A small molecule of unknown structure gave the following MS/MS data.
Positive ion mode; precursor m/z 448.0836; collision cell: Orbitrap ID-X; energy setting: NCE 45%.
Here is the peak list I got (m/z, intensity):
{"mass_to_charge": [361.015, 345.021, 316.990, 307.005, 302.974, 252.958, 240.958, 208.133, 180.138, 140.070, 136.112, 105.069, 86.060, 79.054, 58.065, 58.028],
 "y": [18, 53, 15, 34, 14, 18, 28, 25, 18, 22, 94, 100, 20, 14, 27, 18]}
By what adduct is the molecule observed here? [M+H]+
What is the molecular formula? C18H21BrF3N3O2
functional_groups: lactam, pyridine, piperidine, morpholine, pyrrolidine, trifluoromethyl, aryl bromide
Tentative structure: CC1OC2(CC3CCC(C2)N3c2ncc(C(F)(F)F)cc2Br)CN(C)C1=O
